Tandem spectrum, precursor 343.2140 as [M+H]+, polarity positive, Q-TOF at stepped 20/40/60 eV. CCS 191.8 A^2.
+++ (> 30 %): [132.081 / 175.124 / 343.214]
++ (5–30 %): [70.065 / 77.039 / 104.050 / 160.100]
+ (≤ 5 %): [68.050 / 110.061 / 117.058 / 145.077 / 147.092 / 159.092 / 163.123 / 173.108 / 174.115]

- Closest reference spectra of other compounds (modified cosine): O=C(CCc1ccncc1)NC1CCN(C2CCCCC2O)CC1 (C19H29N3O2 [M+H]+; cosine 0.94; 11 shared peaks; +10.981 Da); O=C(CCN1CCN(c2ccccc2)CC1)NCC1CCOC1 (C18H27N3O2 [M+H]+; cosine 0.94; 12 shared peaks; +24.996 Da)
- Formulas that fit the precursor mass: C11H28ClFN8O (+2.5 ppm), C19H26N4O2 (+3.4 ppm), C14H32FN2O4P (-4.8 ppm), C9H30N10S2 (-8.5 ppm); 32 CHNOPSFCl formulas within 10 ppm
- What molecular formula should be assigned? C19H26N4O2
- Composition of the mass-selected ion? C19H27N4O2+
- Major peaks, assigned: 175.124 C11H15N2+; 160.100 C10H12N2+; 132.081 C9H10N+; 104.050 C7H6N+; 77.039 C6H5+; 70.065 C4H8N+
- Diagnostic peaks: 77.039 = phenyl
- Best-matching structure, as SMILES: Cc1noc(C)c1CNC(=O)CCN1CCN(c2ccccc2)CC1
